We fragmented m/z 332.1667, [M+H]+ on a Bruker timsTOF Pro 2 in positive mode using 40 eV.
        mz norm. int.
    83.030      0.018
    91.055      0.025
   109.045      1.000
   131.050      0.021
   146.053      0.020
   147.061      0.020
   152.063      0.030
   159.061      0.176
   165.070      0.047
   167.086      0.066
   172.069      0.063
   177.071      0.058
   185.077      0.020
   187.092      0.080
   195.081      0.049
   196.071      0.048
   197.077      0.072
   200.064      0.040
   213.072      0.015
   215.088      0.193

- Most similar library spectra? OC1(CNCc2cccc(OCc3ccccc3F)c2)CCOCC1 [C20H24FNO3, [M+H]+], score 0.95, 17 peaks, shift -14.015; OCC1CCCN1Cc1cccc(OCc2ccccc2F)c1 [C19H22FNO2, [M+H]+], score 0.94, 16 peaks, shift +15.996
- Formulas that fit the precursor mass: C13H28Cl2FN3O (+0.2 ppm), C10H25N3O9 (+1.0 ppm), C19H22FNO3 (+3.2 ppm); 39 CHNOPSFCl formulas within 10 ppm
- Empirical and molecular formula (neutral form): C19H22FNO3
- Sum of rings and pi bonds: 9
- Translate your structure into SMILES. CC(C)C(NCc1cccc(OCc2ccccc2F)c1)C(=O)O
- Proposed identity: 2-[({3-[(2-fluorophenyl)methoxy]phenyl}methyl)amino]-3-methylbutanoic acid
